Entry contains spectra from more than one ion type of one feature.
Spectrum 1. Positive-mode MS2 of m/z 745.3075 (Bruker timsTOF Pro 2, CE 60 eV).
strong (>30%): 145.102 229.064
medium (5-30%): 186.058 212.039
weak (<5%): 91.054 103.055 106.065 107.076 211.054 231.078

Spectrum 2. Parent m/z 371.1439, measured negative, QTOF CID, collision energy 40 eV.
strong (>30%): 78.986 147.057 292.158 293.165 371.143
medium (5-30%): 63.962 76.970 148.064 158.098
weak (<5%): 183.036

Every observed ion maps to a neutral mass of 372.1501 from 745.3075 as [2M+H]+, 372.1512 from 371.1439 as [M-H]-.
What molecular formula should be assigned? C20H24N2O3S
Fragment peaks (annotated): from the [M-H]- precursor, 293.165 C19H21N2O-; 292.158 C19H20N2O-; 147.057 C8H7N2O-; 78.986 CH3O2S-; 63.962 O2S-
Connectivity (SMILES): Cc1ccc(C(=O)NC2CC(C)(C)c3ccccc32)cc1NS(C)(=O)=O
